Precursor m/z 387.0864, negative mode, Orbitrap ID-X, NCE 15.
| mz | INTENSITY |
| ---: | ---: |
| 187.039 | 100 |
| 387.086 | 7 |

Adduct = [M-H]-
Formula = C23H16O6
Fragments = 187.039 C11H7O3-
Groups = carboxylic acid, phenol, benzene ring
Smiles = O=C(O)c1cc2ccccc2c(Cc2c(O)c(C(=O)O)cc3ccccc23)c1O
Name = Pamoic acid
